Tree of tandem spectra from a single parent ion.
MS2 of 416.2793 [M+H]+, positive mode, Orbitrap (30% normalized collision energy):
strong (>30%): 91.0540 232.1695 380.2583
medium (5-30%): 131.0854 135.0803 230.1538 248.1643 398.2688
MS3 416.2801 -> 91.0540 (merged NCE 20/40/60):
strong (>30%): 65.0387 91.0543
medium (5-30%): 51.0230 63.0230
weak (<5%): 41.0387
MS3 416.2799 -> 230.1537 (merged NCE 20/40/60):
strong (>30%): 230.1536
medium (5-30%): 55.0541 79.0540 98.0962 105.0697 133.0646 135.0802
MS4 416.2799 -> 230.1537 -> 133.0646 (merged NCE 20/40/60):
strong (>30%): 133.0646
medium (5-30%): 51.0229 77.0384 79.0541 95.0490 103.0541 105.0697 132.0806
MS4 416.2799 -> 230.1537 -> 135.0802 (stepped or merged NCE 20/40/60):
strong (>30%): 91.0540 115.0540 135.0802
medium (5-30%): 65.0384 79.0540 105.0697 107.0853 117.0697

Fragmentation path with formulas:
C25H38NO4+ -(C18H31NO4)-> C7H7+
C25H38NO4+ -(C10H18O3)-> C15H20NO+ -(C6H11N)-> C9H9O+
C25H38NO4+ -(C10H18O3)-> C15H20NO+ -(C6H9N)-> C9H11O+
Question: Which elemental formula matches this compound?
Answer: C25H37NO4
Question: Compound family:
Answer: Benzenoids > Benzene and substituted derivatives > Benzyl alcohols
Question: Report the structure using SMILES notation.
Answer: OCc1cc(C(O)CNCCCCCCOCCCCc2ccccc2)ccc1O
Question: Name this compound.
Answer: salmeterol
